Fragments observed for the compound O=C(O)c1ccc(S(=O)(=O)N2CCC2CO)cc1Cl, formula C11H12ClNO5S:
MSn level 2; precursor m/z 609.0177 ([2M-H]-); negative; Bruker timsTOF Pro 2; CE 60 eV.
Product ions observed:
111.0006 20 C6H4Cl-
126.9948 4 C6H4ClO-
174.9626 100 C6H4ClO2S-
189.9737 7 C6H5ClNO2S-
202.9571 6 C7H4ClO3S-
203.9893 4 C7H7ClNO2S-
229.9686 4 C8H5ClNO3S-
231.9846 83 C8H7ClNO3S-
Ion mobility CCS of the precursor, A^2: 220.5
